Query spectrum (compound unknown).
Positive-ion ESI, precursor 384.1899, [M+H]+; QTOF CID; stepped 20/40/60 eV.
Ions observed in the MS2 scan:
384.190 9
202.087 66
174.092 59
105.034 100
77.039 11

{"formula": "C19H24F3N3O2", "smiles": "O=C(C1CCCN1C(=O)c1ccccc1)N1CCCN(CC(F)(F)F)CC1"}
